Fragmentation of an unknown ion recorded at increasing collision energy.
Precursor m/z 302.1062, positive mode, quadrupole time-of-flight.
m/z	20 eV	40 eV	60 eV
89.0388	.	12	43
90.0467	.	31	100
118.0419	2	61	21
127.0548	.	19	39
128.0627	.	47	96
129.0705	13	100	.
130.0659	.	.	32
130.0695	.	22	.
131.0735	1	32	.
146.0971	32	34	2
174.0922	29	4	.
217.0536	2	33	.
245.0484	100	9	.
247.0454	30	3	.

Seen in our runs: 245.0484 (C13H10ClN2O+) tops the low-energy scan, 90.0467 (C7H6+) tops the high-energy scan.
Give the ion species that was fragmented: [M+H]+. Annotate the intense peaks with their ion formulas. 245.0484 C13H10ClN2O+; 217.0536 C12H10ClN2+; 174.0922 C11H12NO+; 146.0971 C10H12N+; 131.0735 C9H9N+; 130.0659 C9H8N+; 90.0467 C7H6+; 89.0388 C7H5+. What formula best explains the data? C16H16ClN3O. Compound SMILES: O=C(NC1CC1)c1ccc(CNc2ccc(Cl)cn2)cc1.
